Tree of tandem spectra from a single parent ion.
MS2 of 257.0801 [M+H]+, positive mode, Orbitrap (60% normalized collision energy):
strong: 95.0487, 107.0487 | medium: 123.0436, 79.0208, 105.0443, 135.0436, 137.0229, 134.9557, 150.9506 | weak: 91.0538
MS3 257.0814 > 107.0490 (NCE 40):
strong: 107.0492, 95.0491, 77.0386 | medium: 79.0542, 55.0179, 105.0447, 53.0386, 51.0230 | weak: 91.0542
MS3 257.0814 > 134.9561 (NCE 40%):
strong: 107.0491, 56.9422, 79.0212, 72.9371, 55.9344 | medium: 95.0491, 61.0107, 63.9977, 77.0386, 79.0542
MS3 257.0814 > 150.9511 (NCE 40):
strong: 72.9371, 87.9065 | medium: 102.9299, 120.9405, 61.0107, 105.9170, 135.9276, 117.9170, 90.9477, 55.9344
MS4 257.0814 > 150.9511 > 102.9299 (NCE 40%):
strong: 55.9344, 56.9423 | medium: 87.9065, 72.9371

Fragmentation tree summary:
C15H13O4+ -(C8H6O3)-> C7H7O+
Formula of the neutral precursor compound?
C15H12O4
Which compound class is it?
Phenylpropanoids and polyketides > Isoflavonoids > Isoflavans
NP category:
Shikimates and Phenylpropanoids > Isoflavonoids
Please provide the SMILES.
O=C1c2ccc(O)cc2OCC1c1ccc(O)cc1
State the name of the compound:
s-dihydrodaidzein
